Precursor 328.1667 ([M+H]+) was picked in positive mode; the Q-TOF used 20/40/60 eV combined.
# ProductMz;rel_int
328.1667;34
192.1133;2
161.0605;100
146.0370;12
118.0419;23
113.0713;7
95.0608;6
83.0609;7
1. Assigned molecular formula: C18H21N3O3
2. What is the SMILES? n1ccc(C2OCCC2NCc2cc3cc(OC)ccc3o2)n1C
